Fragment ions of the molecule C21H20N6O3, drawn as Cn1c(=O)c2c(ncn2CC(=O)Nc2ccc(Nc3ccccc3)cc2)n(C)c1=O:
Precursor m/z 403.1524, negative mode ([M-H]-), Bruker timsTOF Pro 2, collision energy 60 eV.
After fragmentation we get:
strong (>30%): 122.0364 164.0343 179.0576 [C7H7N4O2-]
medium (5-30%): 79.0310
weak (<5%): 135.0064 136.0514 136.0550 209.0708 [C13H9N2O-]
CCS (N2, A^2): 209.8
